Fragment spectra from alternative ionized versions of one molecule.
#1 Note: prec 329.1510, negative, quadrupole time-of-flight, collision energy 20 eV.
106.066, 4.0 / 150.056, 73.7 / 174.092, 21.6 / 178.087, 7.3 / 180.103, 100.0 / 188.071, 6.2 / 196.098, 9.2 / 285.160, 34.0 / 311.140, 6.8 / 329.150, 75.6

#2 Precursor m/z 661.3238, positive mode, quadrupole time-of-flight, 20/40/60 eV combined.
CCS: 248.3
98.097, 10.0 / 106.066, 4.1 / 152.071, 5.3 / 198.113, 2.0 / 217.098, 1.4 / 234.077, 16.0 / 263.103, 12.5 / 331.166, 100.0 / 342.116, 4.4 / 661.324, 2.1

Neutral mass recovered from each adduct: 330.1583 from 329.1510 as [M-H]-; 330.1583 from 661.3238 as [2M+H]+.
Give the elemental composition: C18H22N2O4
Formula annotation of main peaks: from the [M-H]- precursor, 285.160 C17H21N2O2-, 196.098 C10H14NO3-, 180.103 C10H14NO2-, 174.092 C11H12NO-, 150.056 C8H8NO2-
Name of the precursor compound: 2-[1-(1-cyclopentyl-5-oxopyrrolidin-3-yl)-N-phenylformamido]acetic acid
Connectivity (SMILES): O=C(O)CN(C(=O)C1CC(=O)N(C2CCCC2)C1)c1ccccc1
